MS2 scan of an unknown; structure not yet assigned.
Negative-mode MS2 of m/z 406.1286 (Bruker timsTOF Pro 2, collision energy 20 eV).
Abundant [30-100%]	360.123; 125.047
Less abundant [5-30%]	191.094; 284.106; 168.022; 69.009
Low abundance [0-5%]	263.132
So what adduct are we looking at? [M+HCOO]-. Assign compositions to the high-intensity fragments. 360.123 C17H19ClN5O2-, 191.094 C9H11N4O-, 168.022 C8H7ClNO-, 125.047 C4H5N4O-. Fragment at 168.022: C8H7ClNO-. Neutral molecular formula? C17H20ClN5O2. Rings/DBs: 10. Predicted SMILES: Cc1ccc(C(=O)N2CCC(n3cnc(C(N)=O)c3N)CC2)c(Cl)c1.
